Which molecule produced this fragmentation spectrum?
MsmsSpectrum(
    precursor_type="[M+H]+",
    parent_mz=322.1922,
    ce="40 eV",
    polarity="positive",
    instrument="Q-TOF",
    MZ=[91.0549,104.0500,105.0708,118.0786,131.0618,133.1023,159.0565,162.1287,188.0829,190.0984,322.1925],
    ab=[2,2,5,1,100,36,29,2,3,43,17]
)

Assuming [M+H]+, what neutral mass results? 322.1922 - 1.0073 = 321.1849 Da.
Taking C20H23N3O from the 17 candidates at 10 ppm (+2.5 ppm error, RDBE 11).
Assign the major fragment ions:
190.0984 C10H12N3O+, loss of C10H12
188.0829 C10H10N3O+, loss of C10H14
159.0565 C9H7N2O+, loss of C11H17N
133.1023 C10H13+, loss of C10H11N3O
131.0618 C8H7N2+, loss of C12H17NO
105.0708 C8H9+, loss of C12H15N3O
Formula C20H23N3O - structure Cc1ccc(C)c(C(C)N(C)C(=O)Cc2c[nH]c3ncccc23)c1.
